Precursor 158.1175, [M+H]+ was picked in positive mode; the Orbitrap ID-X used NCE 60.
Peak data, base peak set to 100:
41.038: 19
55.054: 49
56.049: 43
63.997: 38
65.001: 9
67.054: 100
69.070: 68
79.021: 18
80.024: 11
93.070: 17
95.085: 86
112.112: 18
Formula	C8H15NO2
Groups	carboxylic acid, secondary amine, piperidine
Smiles	CC1CCC(C(=O)O)NC1C
Name	5,6-Dimethylpiperidine-2-carboxylic acid
